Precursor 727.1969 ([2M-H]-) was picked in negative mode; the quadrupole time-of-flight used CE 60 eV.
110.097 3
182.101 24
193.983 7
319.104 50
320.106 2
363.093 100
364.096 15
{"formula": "C18H21ClN2O2S", "precursor_ion": "C36H41Cl2N4O4S2-", "rdbe": "9", "groups": "carboxylic acid, tertiary amine, benzene ring, piperidine, thiazole, aryl chloride", "smiles": "CC1CCC(C(=O)O)C(C)N1Cc1csc(-c2ccc(Cl)cc2)n1"}
